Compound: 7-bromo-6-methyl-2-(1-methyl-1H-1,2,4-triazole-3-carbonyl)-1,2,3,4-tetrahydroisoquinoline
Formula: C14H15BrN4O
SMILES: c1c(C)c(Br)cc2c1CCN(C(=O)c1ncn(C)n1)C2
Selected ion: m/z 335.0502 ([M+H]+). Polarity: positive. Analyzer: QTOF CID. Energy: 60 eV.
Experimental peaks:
| m/z | rel. int. |
|---|---|
| 78.0342 | 3 |
| 79.0425 | 59 |
| 83.0247 | 22 |
| 110.0351 | 100 |
| 115.0550 | 47 |
| 128.0627 | 7 |
| 129.0703 | 46 |
| 130.0783 | 27 |
| 144.0816 | 2 |
CCS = 169.9
